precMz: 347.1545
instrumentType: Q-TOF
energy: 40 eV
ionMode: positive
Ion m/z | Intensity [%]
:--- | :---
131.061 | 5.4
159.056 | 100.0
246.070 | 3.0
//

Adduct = [M+H]+
Formula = C17H22N4O2S
Fragments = 159.056 C9H7N2O+, 131.061 C8H7N2+
Smiles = Cc1cccc2nc(C(=O)N3CSCC3C(=O)NC(C)CC)cn12
